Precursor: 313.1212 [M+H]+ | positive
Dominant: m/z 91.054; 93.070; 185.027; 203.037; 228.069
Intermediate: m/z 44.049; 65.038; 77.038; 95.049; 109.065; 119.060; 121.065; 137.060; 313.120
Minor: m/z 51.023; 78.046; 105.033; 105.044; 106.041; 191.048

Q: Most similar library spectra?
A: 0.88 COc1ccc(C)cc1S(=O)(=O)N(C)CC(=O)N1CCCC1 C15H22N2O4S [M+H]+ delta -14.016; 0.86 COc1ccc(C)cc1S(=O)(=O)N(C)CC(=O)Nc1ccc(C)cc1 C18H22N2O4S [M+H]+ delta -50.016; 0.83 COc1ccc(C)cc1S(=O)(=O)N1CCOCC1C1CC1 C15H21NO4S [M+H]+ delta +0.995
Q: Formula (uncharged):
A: C14H20N2O4S
Q: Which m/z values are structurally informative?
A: 77.038 = phenyl
Q: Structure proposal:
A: C(C(=O)NC1CC1)N(C)S(=O)(=O)c1cc(C)ccc1OC
Q: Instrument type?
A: Orbitrap ID-X, MSn scans merged into one pseudo-MS2
Q: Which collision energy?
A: stepped or merged NCE 15/20/40/60
